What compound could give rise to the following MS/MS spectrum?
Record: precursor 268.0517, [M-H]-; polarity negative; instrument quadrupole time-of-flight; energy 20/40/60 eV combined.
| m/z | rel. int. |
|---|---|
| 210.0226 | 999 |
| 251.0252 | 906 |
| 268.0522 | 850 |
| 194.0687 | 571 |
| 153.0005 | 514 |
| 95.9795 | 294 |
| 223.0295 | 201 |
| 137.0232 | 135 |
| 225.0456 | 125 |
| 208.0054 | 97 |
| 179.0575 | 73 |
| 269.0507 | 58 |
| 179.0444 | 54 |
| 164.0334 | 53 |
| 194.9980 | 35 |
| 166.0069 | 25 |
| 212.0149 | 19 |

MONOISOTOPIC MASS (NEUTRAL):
269.0583
What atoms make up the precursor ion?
C9H10N5O3S-
Main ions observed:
251.0252 C9H7N4O3S-; 225.0456 C8H9N4O2S-; 223.0295 C8H7N4O2S-; 194.9980 C6H3N4O2S-; 179.0575 C7H7N4O2-
Propose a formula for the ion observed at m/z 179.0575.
C7H7N4O2-
Which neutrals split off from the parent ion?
H3N (ammonia) to 251.0252, CHNO (isocyanic acid) to 225.0456, CH3NO (formamide (or NH3 + CO)) to 223.0295
Write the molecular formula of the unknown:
C9H11N5O3S
Rings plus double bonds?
7
Which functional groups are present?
amide, thioether, imidazole, pyrimidine
So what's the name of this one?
2-[(1,3-dimethyl-2,6-dioxo-2,3,6,7-tetrahydro-1H-purin-8-yl)sulfanyl]acetamide
SMILES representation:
Cn1c(=O)c2[nH]c(SCC(N)=O)nc2n(C)c1=O
